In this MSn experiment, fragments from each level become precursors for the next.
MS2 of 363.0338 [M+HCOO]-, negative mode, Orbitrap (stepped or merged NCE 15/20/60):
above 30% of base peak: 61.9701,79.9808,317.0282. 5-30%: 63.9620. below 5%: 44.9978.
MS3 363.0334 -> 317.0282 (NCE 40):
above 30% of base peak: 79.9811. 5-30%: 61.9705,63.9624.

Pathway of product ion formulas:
C12H13ClFN4O4S- -(CH2O2)-> C11H11ClFN4O2S-
Formula	C11H12ClFN4O2S
Name	2-{1-[(3-chloro-4-fluorophenyl)methyl]-1H-1,2,3-triazol-4-yl}ethane-1-sulfonamide
Smiles	NS(=O)(=O)CCc1cn(Cc2ccc(F)c(Cl)c2)nn1
